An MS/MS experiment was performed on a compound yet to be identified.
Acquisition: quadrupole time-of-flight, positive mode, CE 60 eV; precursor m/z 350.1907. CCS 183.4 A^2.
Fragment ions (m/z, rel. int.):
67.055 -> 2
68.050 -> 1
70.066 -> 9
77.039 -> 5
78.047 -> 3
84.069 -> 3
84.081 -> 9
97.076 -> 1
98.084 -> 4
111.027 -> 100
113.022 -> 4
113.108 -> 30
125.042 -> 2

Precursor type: [M+H]+. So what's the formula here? C18H27N3O2S. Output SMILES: Cc1ccc(CCC(=O)N2CCN(C(C)C(=O)NC3CC3)CC2)s1.
